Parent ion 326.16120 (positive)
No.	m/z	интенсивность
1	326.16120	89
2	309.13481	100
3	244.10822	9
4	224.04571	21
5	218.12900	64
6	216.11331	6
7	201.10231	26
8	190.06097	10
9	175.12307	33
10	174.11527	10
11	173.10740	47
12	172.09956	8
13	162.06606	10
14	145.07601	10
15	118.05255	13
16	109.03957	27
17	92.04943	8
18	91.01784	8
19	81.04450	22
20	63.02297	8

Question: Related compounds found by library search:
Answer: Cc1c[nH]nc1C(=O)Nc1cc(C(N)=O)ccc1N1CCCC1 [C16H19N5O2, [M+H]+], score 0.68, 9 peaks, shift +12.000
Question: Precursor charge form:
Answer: [M+H]+
Question: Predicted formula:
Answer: C17H19N5O2
Question: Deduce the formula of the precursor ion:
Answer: C17H20N5O2+
Question: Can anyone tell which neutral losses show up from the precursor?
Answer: H3N (ammonia) to 309.13481
Question: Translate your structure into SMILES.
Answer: n1ccc(C(=O)Nc2cc(C(N)=O)ccc2N2CCCCC2)cn1
Question: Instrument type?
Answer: Orbitrap ID-X, MSn scans merged into one pseudo-MS2
Question: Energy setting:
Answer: stepped or merged NCE 15/20/40/60
